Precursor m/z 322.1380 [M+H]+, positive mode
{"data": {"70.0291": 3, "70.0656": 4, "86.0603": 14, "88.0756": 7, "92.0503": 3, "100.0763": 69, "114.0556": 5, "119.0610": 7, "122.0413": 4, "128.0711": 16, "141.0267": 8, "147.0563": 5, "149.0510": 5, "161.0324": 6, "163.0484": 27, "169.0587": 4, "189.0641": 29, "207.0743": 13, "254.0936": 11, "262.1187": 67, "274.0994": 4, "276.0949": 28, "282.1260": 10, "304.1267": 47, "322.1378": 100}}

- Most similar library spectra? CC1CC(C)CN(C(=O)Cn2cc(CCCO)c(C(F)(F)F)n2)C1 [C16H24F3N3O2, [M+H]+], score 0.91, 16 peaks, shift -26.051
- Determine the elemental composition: C13H18F3N3O3
- What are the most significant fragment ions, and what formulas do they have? 304.1267 C13H17F3N3O2+; 276.0949 C11H13F3N3O2+; 262.1187 C13H16N3O3+; 189.0641 C8H8F3N2+; 100.0763 C5H10NO+
- Neutral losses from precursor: H2O (water) to 304.1267
- Structural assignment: O=C(Cn1cc(CCCO)c(C(F)(F)F)n1)N1CCOCC1
- MS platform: Bruker timsTOF Pro 2
- Which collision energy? 20/40/60 eV combined
- Collision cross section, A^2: 171.6
